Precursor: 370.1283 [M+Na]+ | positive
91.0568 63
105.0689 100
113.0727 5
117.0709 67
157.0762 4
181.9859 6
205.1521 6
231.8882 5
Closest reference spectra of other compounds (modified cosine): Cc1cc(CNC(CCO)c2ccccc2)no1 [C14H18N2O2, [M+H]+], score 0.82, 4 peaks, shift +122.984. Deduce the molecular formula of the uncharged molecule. C19H17N5O2. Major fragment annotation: 105.0689 C8H9+. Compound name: 4-(5-amino-4-cyano-1H-pyrazol-1-yl)-N-[(2-methoxyphenyl)methyl]benzamide. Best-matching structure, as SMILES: COc1ccccc1CNC(=O)c1ccc(-n2ncc(C#N)c2N)cc1. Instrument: Bruker timsTOF Pro 2. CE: 60 eV. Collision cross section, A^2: 204.1.
